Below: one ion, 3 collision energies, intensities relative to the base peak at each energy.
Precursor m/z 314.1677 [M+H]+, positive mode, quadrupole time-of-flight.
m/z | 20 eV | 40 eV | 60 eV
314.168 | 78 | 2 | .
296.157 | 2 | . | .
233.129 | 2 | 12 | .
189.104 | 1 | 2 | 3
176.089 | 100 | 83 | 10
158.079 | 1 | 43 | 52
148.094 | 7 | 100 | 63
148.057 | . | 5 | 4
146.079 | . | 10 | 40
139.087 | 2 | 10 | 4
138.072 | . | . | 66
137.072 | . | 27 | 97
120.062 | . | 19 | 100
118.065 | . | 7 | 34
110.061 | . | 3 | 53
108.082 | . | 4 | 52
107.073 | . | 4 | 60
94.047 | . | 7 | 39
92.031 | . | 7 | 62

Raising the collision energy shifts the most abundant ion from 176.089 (C8H12F2NO+) to 120.062 (C5H8F2N+).
FRAGMENTS: 233.129 C13H17N2O2+; 176.089 C8H12F2NO+; 158.079 C8H10F2N+; 148.094 C7H12F2N+; 146.079 C7H10F2N+; 120.062 C5H8F2N+; 107.073 C7H9N+; 94.047 C3H6F2N+
FORMULA: C15H21F2N3O2
SMILES: c1cc(OC)nc(C)c1NC(=O)C1CCN(CC(F)F)CC1
